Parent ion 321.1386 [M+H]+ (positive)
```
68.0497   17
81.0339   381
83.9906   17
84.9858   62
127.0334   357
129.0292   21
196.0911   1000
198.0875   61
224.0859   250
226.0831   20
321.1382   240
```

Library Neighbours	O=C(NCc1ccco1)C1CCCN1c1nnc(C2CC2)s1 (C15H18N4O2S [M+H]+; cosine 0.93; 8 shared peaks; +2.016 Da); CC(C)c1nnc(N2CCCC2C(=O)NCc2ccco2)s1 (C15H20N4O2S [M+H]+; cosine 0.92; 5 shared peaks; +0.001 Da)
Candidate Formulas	C15H20N4O2S (+2.0 ppm), C13H22FN2O4P (+3.8 ppm), C8H20F3N6O2P (-7.6 ppm), C11H22F2O8 (+9.5 ppm); 47 CHNOPSFCl formulas within 10 ppm
Formula	C15H20N4O2S
Fragments	196.0911 C9H14N3S+, 127.0334 C5H7N2S+, 81.0339 C5H5O+
Smiles	CCCc1nnc(N2CCCC2C(=O)NCc2ccco2)s1
Instrument	Bruker timsTOF Pro 2
Collision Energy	20/40/60 eV combined
Ccs	176.9
